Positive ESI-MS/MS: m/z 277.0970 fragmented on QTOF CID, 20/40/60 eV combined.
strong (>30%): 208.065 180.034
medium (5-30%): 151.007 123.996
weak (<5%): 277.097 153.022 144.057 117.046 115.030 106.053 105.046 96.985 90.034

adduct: [M+H]+
formula: C12H13ClN6
groups: nitrile, pyridine, aryl chloride
smiles: Cc1nc(NCCCn2ccnn2)c(Cl)cc1C#N
